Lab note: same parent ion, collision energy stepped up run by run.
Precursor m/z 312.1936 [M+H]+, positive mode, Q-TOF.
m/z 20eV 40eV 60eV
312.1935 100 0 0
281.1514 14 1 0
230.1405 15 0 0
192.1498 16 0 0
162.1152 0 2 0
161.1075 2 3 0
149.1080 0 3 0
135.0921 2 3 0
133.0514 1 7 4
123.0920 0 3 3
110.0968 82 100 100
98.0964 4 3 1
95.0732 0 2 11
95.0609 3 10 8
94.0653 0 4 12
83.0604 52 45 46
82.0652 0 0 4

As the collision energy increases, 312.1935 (C16H22N7+) gives way to 110.0968 (C7H12N+) as the dominant ion.
Fragments: 281.1514 C15H17N6+; 230.1405 C12H16N5+; 192.1498 C11H18N3+; 110.0968 C7H12N+; 95.0732 C6H9N+; 95.0609 C5H7N2+; 94.0653 C6H8N+; 83.0604 C4H7N2+
Formula: C16H21N7
Name: 3-({[(2R,3S)-1-methyl-2-(1-methyl-1H-imidazol-5-yl)piperidin-3-yl]methyl}amino)pyrazine-2-carbonitrile
Smiles: CN1CCCC(CNc2nccnc2C#N)C1c1cncn1C
